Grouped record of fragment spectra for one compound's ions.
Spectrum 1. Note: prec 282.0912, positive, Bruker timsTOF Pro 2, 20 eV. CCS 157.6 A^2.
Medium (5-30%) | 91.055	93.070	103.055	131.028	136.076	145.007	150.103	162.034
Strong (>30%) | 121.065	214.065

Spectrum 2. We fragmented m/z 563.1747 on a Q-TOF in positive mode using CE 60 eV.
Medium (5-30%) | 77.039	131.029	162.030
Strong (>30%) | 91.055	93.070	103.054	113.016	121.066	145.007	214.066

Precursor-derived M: 281.0839 from 282.0912 as [M+H]+, 281.0837 from 563.1747 as [2M+H]+.
Elemental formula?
C12H15N3O3S
Give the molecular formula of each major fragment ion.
from the [M+H]+ precursor, 214.065 C8H12N3O2S+; 145.007 C4H5N2O2S+; 121.065 C8H9O+; 103.055 C8H7+; 93.070 C7H9+
SMILES:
Cn1cnc(S(=O)(=O)N2CCCC2c2ccco2)c1
